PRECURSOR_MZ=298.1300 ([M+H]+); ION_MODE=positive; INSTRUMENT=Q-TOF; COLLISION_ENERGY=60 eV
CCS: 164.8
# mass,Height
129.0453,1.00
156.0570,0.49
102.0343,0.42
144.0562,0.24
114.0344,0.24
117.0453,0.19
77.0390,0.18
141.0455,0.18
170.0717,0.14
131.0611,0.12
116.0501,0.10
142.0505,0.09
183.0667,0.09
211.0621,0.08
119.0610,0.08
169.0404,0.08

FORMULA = C15H15N5O2
NAME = 6-{[1-(hydroxymethyl)cyclopropyl]amino}-1-phenyl-1H,4H,5H-pyrazolo[3,4-d]pyrimidin-4-one
SMILES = O=c1[nH]c(NC2(CO)CC2)nc2c1cnn2-c1ccccc1
